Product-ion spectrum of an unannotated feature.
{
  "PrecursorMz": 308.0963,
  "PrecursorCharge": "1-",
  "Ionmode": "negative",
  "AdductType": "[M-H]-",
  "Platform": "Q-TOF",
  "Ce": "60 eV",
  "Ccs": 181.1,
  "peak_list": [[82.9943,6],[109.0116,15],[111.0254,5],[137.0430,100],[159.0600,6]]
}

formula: C15H19NO4S
smiles: O=C(O)CC1CN(C(=O)c2csc3c2CCCC3)CCO1
